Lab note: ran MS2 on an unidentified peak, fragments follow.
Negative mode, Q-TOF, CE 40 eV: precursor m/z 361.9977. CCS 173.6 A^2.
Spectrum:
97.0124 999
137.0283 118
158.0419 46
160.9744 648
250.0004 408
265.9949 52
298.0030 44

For [M-H]- the neutral molecule weighs 361.9977 + 1.0073 = 363.0050.
Accurate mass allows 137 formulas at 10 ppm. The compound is C13H11F2NO5S2 (+0.8 ppm, 8 rings plus double bonds).
Peak-by-peak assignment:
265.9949 C11H8NO3S2-, loss of C2H2F2O2
250.0004 C11H8NO2S2-, loss of C2H2F2O3
158.0419 C7H6F2NO-, loss of C6H4O4S2
Fragments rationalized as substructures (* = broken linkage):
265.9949 *Oc1ccc(NS(=O)(=O)c2ccc(C)s2)cc1*
250.0004 *c1ccc(NS(=O)(=O)c2ccc(C)s2)cc1*
158.0419 *Nc1ccc(OC(F)F)c(*)c1
What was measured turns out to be Cc1ccc(S(=O)(=O)Nc2ccc(OC(F)F)c(C(=O)O)c2)s1, i.e. C13H11F2NO5S2.
